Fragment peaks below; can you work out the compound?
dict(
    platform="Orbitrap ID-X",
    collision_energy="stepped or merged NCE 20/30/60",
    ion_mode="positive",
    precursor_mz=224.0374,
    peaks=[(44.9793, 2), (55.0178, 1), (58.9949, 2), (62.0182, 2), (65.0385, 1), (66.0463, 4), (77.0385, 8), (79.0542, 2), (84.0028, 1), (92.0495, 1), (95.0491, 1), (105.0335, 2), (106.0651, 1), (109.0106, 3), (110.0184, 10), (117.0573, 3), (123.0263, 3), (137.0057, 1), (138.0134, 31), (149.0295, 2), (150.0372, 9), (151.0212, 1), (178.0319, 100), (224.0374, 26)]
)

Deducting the [M+H]+ adduct from the precursor gives 224.0374 - 1.0073 = 223.0301 Da.
Candidates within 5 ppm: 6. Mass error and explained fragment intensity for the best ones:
C8H11F2NS2 +0.1 ppm, 20%
C10H9NO3S -0.9 ppm, 100%
C8H3F2N5O -2.0 ppm, 6%
C5H10ClN5OS +3.0 ppm, 7%
C7H7F2NO5 +4.0 ppm, 10%
Unlike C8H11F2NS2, C10H9NO3S can explain m/z 178.0319, namely as C9H8NOS+.
best_formula=C10H9NO3S ppm_error=-0.9 rdbe=7
Assigned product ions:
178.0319 C9H8NOS+, loss of formic acid (or H2O + CO) (CH2O2)
150.0372 C8H8NS+, loss of C2H2O3
Proposed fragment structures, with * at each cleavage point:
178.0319 *Cc1nc(-c2ccco2)c(C)s1
What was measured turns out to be Cc1sc(CC(=O)O)nc1-c1ccco1, i.e. C10H9NO3S.
